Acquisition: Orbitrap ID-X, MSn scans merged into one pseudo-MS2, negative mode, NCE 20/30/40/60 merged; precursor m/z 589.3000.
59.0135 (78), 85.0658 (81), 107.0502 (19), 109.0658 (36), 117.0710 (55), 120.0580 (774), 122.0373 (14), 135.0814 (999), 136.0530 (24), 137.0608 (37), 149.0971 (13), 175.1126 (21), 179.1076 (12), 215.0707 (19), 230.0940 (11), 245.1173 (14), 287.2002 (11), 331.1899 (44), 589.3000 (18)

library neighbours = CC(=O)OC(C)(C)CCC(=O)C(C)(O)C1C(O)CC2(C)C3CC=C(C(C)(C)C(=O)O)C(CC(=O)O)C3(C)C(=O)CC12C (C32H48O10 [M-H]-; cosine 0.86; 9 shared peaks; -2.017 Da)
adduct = [M-H]-
neutral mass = 590.3091
formula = C32H46O10
fragments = 331.1899 C20H27O4-, 137.0608 C8H9O2-, 135.0814 C9H11O-, 120.0580 C8H8O-, 117.0710 C9H9-, 109.0658 C7H9O-, 85.0658 C5H9O-, 59.0135 C2H3O2-
diagnostic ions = 59.0135 = acetate or sugar cross-ring ion
class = Lipids and lipid-like molecules > Prenol lipids > Triterpenoids
smiles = CC(=O)OC(C)(C)C=CC(=O)C(C)(O)C1C(O)CC2(C)C3CC=C(C(C)(C)C(=O)O)C(CC(=O)O)C3(C)C(=O)CC12C
